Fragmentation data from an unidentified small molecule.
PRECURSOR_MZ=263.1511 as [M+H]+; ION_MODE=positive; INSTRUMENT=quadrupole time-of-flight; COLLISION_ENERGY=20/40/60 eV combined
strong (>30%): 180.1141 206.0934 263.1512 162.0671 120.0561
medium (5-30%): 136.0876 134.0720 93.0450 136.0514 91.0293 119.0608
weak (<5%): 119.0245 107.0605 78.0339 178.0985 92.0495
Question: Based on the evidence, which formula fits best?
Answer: C13H18N4O2
Question: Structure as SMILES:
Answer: O=C(Nc1cccnc1N1CCOCC1)NC1CC1
Question: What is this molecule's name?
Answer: 3-cyclopropyl-1-[2-(morpholin-4-yl)pyridin-3-yl]urea
